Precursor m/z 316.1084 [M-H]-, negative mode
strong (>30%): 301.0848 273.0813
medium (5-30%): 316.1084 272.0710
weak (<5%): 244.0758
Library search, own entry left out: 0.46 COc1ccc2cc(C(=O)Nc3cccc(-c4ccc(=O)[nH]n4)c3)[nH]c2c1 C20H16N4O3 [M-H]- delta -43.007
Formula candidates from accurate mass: C14H16ClN7 (+0.3 ppm), C19H15N3O2 (-2.4 ppm), C12H12FN9O (+2.5 ppm), C12H20F4NO2P (-3.5 ppm), C13H20ClF4NO (-4.0 ppm); 25 CHNOPSFCl formulas within 5 ppm
Chemical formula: C19H15N3O2
Precursor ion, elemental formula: C19H14N3O2-
Which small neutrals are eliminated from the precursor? CH3 (a methyl radical) to 301.0848
SMILES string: COc1cccc(-c2cc3nc(-c4ccccc4)cc(=O)n3[nH]2)c1
Which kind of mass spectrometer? Orbitrap ID-X
Collision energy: NCE 45%
